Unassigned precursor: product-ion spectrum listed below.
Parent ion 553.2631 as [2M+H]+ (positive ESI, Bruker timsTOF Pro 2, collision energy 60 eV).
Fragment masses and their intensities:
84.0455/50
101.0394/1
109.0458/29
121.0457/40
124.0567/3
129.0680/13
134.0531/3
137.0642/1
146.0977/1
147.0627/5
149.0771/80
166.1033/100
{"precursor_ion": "C30H35F2N4O4+", "formula": "C15H17FN2O2", "rdbe": "8", "groups": "amide; lactam; benzene ring; aryl fluoride", "smiles": "O=C1CCC(C(=O)NCC2(c3ccc(F)cc3)CC2)N1"}
